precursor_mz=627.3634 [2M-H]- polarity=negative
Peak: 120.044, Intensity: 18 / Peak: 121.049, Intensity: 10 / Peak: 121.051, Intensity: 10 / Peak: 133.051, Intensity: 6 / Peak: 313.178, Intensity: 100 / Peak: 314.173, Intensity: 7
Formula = C16H22N6O
Precursor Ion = C32H43N12O2-
Fragments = 313.178 C16H21N6O-; 121.051 C5H5N4-; 120.044 C7H6NO-
Rdbe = 9
Smiles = CCn1cc(C2OCCCC2CNc2[nH]nc(C)c2C#N)cn1
Instrument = Bruker timsTOF Pro 2
Collision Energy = 20/40/60 eV combined
Ccs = 245.8
